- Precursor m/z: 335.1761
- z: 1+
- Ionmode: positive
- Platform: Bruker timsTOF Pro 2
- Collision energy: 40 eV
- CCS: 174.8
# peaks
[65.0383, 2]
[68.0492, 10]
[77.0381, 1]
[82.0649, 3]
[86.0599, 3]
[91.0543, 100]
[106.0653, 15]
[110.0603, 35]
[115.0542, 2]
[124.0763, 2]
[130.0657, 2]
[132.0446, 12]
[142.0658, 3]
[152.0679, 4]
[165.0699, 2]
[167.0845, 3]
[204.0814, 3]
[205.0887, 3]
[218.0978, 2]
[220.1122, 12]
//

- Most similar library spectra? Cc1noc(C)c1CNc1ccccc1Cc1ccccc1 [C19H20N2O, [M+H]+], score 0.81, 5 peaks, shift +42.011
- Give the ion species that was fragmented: [M+H]+
- Formula: C21H22N2O2
- Formula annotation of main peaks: 110.0603 C6H8NO+, 106.0653 C7H8N+, 91.0543 C7H7+
- Ring/double-bond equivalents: 12
- Enter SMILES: Cc1noc(C)c1CCC(=O)Nc1ccccc1Cc1ccccc1
